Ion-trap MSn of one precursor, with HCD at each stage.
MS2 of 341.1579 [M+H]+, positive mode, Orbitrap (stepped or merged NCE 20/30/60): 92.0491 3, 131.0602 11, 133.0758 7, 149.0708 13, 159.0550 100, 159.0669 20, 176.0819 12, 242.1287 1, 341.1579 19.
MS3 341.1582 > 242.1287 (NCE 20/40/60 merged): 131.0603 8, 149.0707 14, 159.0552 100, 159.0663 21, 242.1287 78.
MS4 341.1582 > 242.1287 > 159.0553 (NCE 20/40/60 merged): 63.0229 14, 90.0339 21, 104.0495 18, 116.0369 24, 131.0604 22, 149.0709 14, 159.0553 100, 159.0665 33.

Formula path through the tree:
C16H20F3N4O+ -(C2H4F3N)-> C14H16N3O+ -(C5H9N)-> C9H7N2O+
Predicted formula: C16H19F3N4O
Output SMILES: Cn1cnc2cc(C(=O)NC3CCN(CC(F)(F)F)CC3)ccc21
